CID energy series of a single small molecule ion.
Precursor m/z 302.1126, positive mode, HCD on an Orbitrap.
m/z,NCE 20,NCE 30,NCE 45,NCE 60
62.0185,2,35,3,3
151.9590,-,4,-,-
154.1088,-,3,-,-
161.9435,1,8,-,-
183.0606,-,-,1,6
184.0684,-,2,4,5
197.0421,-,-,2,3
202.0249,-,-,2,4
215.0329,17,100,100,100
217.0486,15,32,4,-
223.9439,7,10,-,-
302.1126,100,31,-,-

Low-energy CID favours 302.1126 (C16H17FN3S+), whereas high-energy CID favours 215.0329 (C13H8FS+).
1. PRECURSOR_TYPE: [M+H]+
2. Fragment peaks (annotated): 217.0486 C13H10FS+; 215.0329 C13H8FS+
3. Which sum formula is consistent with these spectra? C16H16FN3S
4. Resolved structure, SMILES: Fc1ccc(Sc2ccccc2CNC2=NCCN2)cc1
